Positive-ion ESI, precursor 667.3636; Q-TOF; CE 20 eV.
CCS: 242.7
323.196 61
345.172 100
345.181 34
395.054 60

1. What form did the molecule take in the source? [2M+Na]+
2. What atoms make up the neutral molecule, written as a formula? C15H25F3N2O2
